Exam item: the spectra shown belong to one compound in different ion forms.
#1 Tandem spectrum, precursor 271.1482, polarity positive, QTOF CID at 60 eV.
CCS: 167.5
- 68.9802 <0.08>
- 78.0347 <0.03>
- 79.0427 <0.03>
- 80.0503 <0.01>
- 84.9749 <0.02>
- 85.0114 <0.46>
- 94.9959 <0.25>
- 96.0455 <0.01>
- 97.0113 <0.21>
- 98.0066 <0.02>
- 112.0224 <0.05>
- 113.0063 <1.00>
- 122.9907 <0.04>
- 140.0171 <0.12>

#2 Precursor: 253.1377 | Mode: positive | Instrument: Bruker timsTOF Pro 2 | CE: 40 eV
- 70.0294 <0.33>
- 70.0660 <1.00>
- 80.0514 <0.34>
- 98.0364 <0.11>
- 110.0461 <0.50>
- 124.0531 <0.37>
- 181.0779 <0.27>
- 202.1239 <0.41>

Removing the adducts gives 270.1409 from 271.1482 as [M+H]+, 270.1410 from 253.1377 as [M+H-H2O]+.
Q: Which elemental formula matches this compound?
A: C13H22N2O2S
Q: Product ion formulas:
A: from the [M+H-H2O]+ precursor, 181.0779 C9H13N2S+, 70.0660 C4H8N+
Q: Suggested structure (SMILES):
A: CC(C)C(NCc1cc(C(N)=O)cs1)C(C)(C)O
